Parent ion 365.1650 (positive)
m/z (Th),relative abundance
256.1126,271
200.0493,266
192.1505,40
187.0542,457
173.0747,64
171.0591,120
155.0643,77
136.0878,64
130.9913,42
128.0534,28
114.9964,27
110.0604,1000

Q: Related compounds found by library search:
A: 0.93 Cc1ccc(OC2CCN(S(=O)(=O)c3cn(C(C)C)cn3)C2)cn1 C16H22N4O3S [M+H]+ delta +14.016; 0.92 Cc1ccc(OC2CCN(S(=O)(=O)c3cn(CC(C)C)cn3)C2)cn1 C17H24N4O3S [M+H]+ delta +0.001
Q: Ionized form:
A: [M+H]+
Q: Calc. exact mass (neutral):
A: 364.1569
Q: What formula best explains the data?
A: C17H24N4O3S
Q: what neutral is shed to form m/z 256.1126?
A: C6H7NO
Q: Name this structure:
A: 2-methyl-3-[(1-{[1-(2-methylpropyl)-1H-imidazol-4-yl]sulfonyl}pyrrolidin-3-yl)oxy]pyridine
Q: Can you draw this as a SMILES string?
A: Cc1ncccc1OC1CCN(S(=O)(=O)c2cn(CC(C)C)cn2)C1
Q: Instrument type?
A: Bruker timsTOF Pro 2
Q: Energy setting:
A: 40 eV
Q: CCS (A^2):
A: 186.2
